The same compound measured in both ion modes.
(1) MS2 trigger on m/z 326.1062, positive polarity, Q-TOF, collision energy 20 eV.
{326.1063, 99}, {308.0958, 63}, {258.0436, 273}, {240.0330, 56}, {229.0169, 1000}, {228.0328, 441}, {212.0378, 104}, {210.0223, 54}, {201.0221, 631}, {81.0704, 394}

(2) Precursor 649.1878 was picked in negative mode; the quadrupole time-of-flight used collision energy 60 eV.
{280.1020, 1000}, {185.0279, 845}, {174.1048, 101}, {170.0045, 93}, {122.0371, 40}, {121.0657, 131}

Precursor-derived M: 325.0989 from 326.1062 as [M+H]+; 325.0975 from 649.1878 as [2M-H]-.
Formula	C15H19NO5S
Fragments	from the [M+H]+ precursor, 258.0436 C10H12NO5S+; 229.0169 C9H9O5S+; 228.0328 C9H10NO4S+; 201.0221 C8H9O4S+; 81.0704 C6H9+
Smiles	C(C(=O)O)c1cc(OC)ccc1S(=O)(=O)N1CC=C(C)CC1
Name	2-{5-methoxy-2-[(4-methyl-1,2,3,6-tetrahydropyridin-1-yl)sulfonyl]phenyl}acetic acid
